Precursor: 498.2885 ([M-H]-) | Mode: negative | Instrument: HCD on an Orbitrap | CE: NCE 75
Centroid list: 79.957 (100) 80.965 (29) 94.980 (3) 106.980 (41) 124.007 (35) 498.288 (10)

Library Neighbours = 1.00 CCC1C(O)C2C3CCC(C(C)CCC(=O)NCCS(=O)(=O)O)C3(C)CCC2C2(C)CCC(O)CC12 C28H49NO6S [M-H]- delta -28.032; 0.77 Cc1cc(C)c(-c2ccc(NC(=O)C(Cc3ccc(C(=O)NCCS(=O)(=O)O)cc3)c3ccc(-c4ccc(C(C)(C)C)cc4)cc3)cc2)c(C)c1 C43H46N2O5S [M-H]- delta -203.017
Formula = C26H45NO6S
Fragments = 124.007 C2H6NO3S-; 106.980 C2H3O3S-; 79.957 O3S-
Diagnostic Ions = 124.007 = taurine, 79.957 = SO3 radical anion
Class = Bile acids, alcohols and derivatives
Np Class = Terpenoids > Steroids > Cholane steroids
Smiles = CC(CCC(=O)NCCS(=O)(=O)O)C1CCC2C3C(O)CC4CC(O)CCC4(C)C3CCC12C
Main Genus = Homo
